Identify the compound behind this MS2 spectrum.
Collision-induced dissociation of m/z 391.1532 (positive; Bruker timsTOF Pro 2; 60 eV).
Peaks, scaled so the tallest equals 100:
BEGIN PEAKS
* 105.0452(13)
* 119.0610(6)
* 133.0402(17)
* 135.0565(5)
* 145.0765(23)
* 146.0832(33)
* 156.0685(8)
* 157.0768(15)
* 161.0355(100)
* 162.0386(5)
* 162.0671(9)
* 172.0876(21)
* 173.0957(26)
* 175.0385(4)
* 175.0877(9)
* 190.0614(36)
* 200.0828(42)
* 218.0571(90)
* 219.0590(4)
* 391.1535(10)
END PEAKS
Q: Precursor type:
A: [M+H]+
Q: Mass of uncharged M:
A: 390.1440
Q: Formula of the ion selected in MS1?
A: C20H19N6O3+
Q: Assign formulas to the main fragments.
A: 218.0571 C10H8N3O3+; 200.0828 C11H10N3O+; 161.0355 C8H5N2O2+
Q: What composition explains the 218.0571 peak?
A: C10H8N3O3+
Q: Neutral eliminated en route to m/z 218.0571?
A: C10H11N3
Q: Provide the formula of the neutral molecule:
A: C20H18N6O3
Q: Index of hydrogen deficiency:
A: 15
Q: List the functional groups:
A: amide, benzene ring, pyridine, imidazole, pyrimidine
Q: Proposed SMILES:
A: Cn1ccnc1-c1cccc(NC(=O)c2cnc3c(c2)c(=O)n(C)c(=O)n3C)c1
